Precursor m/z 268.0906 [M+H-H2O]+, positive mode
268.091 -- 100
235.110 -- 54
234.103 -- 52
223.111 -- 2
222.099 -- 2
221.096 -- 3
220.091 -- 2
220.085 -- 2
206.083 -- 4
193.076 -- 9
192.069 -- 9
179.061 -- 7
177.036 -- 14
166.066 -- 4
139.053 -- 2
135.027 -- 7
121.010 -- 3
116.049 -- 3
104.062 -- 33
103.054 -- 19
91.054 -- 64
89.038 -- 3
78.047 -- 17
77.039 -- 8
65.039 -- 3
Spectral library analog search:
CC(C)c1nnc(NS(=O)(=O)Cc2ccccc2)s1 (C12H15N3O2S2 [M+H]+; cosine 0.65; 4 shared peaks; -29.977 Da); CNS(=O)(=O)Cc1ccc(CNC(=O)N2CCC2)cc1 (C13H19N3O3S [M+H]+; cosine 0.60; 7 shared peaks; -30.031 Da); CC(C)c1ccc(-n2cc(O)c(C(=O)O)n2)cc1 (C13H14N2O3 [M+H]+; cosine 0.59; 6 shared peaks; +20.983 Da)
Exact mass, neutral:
285.0936
Which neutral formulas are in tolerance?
C9H14F3N3O4 (+0.9 ppm), C15H15N3OS (+1.1 ppm), C12H13F6N (-4.7 ppm), C20H12FN (-5.2 ppm); 30 CHNOPSFCl formulas within 10 ppm
What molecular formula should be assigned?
C15H15N3OS
Label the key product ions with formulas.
104.062 C8H8+, 103.054 C8H7+, 91.054 C7H7+
SMILES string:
Cc1nnc(SCc2ccc(CO)cc2)c(C#N)c1C
Instrument:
Bruker timsTOF Pro 2
Energy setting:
stepped 20/40/60 eV
CCS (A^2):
157.5
